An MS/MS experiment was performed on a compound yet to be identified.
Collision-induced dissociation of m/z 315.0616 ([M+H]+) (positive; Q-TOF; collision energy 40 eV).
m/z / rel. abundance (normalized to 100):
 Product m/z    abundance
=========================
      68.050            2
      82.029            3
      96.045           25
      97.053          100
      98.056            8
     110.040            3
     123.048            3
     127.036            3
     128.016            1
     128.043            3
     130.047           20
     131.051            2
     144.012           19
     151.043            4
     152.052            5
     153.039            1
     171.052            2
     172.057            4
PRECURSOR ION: C13H13F2N2O3S+
FORMULA: C13H12F2N2O3S
GROUPS: amide; benzene ring; aryl fluoride
SMILES: Cc1cc(CS(=O)CC(=O)Nc2ccc(F)cc2F)on1
